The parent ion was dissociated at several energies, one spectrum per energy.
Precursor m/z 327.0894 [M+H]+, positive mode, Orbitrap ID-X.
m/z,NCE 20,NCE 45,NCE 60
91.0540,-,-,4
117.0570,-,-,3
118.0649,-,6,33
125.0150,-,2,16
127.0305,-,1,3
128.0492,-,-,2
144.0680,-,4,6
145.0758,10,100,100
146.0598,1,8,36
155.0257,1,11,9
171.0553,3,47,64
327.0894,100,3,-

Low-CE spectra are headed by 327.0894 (C18H16ClN2O2+); high-CE spectra are headed by 145.0758 (C9H9N2+).
{"formula": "C18H15ClN2O2", "smiles": "COc1ccc(Cl)cc1CC(=O)Nc1cncc2ccccc12", "name": "2-(5-chloro-2-methoxyphenyl)-N-(isoquinolin-4-yl)acetamide"}
